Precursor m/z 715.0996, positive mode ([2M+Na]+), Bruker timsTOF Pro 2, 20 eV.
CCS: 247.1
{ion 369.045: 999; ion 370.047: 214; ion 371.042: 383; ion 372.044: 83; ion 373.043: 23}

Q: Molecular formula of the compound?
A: C17H15ClN2O2S
